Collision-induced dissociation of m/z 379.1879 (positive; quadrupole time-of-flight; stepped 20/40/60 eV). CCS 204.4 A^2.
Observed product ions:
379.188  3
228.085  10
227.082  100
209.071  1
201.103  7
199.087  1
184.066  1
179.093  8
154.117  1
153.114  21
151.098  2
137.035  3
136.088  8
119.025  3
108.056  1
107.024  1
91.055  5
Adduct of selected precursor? [M+H]+
What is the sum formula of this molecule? C20H22N6O2
Proposed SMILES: Cc1ccc(Oc2ccc(NC(=O)N3CCC(c4nnc[nH]4)CC3)cn2)cc1
Substance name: N-[6-(4-methylphenoxy)pyridin-3-yl]-4-(4H-1,2,4-triazol-3-yl)piperidine-1-carboxamide
